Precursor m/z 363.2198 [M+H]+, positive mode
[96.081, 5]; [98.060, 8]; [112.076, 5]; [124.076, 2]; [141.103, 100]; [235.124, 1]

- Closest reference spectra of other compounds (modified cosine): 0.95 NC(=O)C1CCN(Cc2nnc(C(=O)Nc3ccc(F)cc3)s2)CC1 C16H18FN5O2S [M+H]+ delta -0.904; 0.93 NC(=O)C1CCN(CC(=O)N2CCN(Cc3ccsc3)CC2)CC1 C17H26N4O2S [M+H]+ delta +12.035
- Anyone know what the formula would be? C19H27FN4O2
- Parent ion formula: C19H28FN4O2+
- For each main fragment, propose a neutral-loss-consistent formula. 141.103 C7H13N2O+; 112.076 C6H10NO+; 98.060 C5H8NO+; 96.081 C6H10N+
- Predicted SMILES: NC(=O)C1CCN(CCC(=O)N2CCN(c3ccc(F)cc3)CC2)CC1
- Instrument: Bruker timsTOF Pro 2
- CE: 40 eV
- CCS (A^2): 195.6
